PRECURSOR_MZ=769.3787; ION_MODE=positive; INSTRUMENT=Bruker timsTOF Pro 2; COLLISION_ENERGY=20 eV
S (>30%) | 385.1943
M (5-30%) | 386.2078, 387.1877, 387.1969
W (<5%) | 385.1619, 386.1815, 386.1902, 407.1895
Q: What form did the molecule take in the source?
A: [2M+H]+
Q: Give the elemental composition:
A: C22H28N2O2S
Q: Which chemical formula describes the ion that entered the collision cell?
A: C44H57N4O4S2+
